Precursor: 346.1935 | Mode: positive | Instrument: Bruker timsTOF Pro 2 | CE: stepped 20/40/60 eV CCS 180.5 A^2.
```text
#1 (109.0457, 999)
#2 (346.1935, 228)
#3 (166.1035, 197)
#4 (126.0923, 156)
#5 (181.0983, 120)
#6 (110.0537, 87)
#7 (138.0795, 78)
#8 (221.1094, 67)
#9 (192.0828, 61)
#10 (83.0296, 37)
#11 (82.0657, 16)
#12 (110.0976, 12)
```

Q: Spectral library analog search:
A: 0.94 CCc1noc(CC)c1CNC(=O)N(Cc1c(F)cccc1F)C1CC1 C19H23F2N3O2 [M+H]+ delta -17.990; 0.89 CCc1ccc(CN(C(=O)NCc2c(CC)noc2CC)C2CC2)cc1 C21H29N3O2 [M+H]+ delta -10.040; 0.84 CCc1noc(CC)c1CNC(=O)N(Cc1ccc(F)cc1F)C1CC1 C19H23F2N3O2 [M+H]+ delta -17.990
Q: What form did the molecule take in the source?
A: [M+H]+
Q: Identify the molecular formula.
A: C19H24FN3O2
Q: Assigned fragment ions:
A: 166.1035 C10H13FN+, 126.0923 C7H12NO+, 109.0457 C7H6F+
Q: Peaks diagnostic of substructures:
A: 109.0457 = fluorobenzyl
Q: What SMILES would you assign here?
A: N(Cc1ccccc1F)(C(=O)NCc1c(CC)noc1CC)C1CC1
